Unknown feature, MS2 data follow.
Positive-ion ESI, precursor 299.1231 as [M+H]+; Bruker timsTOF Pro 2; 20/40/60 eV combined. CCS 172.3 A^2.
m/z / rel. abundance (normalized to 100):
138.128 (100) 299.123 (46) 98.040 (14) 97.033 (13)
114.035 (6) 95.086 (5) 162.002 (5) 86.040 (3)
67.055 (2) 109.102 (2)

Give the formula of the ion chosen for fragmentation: C14H20FN2O2S+. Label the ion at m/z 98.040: C5H5FN+. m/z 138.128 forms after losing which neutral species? C5H4FNO2S. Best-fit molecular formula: C14H19FN2O2S. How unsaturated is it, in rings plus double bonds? 6. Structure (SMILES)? O=S(=O)(c1cncc(F)c1)N1CCC2(CCCCC2)C1.
